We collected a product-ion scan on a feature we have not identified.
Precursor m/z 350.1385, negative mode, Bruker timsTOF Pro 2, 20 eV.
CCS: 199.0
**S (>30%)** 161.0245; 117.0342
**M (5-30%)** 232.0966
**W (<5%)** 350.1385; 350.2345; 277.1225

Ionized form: [M-H]-
What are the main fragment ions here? 232.0966 C13H14NO3-; 161.0245 C9H5O3-; 117.0342 C8H5O-
Which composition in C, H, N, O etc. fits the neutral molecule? C21H21NO4
Notes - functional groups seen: ester; amide; benzene ring; furan
Putative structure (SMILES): Cc1cccc(C(C)C)c1NC(=O)COC(=O)c1cc2ccccc2o1
